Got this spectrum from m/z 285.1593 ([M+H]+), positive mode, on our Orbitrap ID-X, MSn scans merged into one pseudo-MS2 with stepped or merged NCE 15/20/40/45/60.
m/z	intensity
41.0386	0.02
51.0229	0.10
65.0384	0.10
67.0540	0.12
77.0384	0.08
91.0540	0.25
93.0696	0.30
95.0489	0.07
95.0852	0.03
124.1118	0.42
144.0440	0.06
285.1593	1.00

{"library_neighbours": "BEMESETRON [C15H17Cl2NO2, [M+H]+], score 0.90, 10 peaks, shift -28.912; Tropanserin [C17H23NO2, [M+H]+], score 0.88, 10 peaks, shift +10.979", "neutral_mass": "284.1525", "candidate_formulas": "C7H18F2N8O2 (-0.2 ppm), C12H21ClN6 (+1.4 ppm), C17H20N2O2 (-1.6 ppm); 11 CHNOPSFCl formulas within 5 ppm", "formula": "C17H20N2O2", "diagnostic_ions": "77.0384 = phenyl", "rdbe": "9", "smiles": "CN1C2CCC1CC(OC(=O)c1c[nH]c3ccccc13)C2", "name": "tropisetron"}
